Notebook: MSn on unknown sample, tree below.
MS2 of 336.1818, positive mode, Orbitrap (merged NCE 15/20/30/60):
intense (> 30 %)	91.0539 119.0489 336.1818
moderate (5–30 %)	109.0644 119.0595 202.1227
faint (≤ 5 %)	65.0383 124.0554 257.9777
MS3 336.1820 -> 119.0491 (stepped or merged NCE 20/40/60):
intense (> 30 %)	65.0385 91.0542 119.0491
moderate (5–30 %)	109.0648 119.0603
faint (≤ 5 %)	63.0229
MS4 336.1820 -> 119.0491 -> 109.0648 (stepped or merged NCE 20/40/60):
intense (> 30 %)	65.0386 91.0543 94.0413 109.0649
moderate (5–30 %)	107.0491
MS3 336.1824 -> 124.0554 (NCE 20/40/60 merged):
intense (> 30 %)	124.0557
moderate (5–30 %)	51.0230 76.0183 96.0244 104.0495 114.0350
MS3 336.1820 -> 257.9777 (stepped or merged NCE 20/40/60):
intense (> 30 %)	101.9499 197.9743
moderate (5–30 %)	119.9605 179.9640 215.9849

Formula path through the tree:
C19H22N5O+ -(C11H15N5)-> C8H7O+
{"adduct": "[M+H]+", "formula": "C19H21N5O", "smiles": "C1CC(Nc2ncnn3cccc23)CCN1C(=O)c1ccc(C)cc1"}
